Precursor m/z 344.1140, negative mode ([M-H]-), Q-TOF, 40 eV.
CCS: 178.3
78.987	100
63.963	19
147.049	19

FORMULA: C16H21F2NO3S
FRAGMENTS: 147.049 C6H11O2S-, 78.987 CH3O2S-, 63.963 O2S-
SMILES: C1CCCC1S(=O)(=O)CC(=O)NC(CC)c1cc(F)ccc1F
